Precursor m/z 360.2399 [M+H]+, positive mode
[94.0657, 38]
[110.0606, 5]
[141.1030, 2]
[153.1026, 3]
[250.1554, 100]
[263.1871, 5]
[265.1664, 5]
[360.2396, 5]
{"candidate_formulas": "C10H31FN9O2P (+1.1 ppm), C14H32F3N5S (-1.2 ppm), C19H29N5O2 (+1.4 ppm), C14H29F4N5O (+5.0 ppm), C18H33NO6 (+5.1 ppm); 20 CHNOPSFCl formulas within 10 ppm", "formula": "C19H29N5O2", "fragments": "263.1871 C14H23N4O+, 250.1554 C13H20N3O2+, 94.0657 C6H8N+", "smiles": "Cc1nc(CN2CCC(CNC(=O)NCc3ccn(C)c3)CC2)oc1C", "instrument": "Bruker timsTOF Pro 2", "collision_energy": "20 eV", "ccs": "193.1"}
